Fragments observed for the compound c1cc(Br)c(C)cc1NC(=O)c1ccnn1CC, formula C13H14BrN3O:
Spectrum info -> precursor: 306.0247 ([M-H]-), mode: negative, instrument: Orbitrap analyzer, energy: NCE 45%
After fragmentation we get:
mz,intensity,formula
41.9980,30,CNO-
67.0296,999,C3H3N2-
68.0500,98,
78.9183,181,Br-
209.9551,35,C8H5BrNO-
277.9925,50,C11H9BrN3O-
306.0239,34,C13H13BrN3O-
